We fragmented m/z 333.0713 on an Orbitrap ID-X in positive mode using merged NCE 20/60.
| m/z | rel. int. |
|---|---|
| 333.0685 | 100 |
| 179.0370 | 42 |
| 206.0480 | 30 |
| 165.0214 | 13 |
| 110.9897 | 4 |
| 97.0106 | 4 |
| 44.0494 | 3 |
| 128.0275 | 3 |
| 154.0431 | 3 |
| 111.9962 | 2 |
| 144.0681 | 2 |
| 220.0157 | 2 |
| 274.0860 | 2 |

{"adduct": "[M+H]+", "formula": "C16H13FN2O3S", "smiles": "Cc1ccc(-c2noc(CS(=O)(=O)c3ccc(F)cc3)n2)cc1"}
